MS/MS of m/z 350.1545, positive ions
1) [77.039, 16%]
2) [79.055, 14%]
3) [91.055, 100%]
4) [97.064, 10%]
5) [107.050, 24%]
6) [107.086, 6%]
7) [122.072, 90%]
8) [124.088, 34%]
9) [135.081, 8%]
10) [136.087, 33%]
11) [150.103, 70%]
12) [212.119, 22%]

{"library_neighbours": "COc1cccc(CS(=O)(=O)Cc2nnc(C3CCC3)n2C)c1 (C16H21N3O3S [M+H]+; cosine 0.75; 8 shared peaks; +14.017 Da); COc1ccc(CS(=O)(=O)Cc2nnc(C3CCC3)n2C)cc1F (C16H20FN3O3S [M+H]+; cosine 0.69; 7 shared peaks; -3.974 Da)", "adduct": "[M+H]+", "formula": "C17H23N3O3S", "diagnostic_ions": "91.055 = benzyl/tropylium, 77.039 = phenyl", "groups": "sulfone, benzene ring", "smiles": "CCOc1ccccc1CS(=O)(=O)Cc1nnc(C2CCC2)n1C", "name": "3-cyclobutyl-5-{[(2-ethoxyphenyl)methanesulfonyl]methyl}-4-methyl-4H-1,2,4-triazole", "instrument": "Bruker timsTOF Pro 2", "collision_energy": "60 eV", "ccs": "181.9"}
